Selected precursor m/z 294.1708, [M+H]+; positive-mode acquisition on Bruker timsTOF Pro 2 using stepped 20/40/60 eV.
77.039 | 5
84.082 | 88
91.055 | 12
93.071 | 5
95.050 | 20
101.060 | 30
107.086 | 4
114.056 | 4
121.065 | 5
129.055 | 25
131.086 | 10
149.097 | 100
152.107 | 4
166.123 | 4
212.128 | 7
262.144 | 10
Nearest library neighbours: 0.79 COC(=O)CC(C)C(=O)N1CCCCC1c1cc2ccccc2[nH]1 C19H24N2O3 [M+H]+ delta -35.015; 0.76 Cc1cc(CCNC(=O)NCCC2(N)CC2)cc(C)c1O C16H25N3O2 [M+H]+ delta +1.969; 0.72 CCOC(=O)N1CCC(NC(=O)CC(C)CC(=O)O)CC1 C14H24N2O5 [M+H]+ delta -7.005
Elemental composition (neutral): C16H23NO4
Note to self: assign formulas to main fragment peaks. 149.097 C10H13O+, 129.055 C6H9O3+, 101.060 C5H9O2+, 95.050 C6H7O+, 84.082 C5H10N+
Do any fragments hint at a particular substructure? 84.082 = tetrahydropyridinium (piperidine type)
Deduced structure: C1CCCC(c2ccc(C)o2)N1C(=O)CCCC(=O)OC
What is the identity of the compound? methyl 5-[2-(5-methylfuran-2-yl)piperidin-1-yl]-5-oxopentanoate
